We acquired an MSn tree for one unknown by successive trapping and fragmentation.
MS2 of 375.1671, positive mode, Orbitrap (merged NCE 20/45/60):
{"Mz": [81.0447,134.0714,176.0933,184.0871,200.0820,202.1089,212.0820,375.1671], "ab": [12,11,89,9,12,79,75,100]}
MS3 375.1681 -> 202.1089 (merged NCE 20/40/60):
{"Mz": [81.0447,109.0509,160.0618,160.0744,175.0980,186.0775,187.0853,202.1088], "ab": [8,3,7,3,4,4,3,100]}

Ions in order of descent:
C19H19N8O+ -(C9H7N3O)-> C10H12N5+
What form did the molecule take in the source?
[M+H]+
Candidate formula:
C19H18N8O
Top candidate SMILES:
Cc1nc2ncnn2c(N2CC(n3nc(-c4ccncc4)ccc3=O)C2)c1C
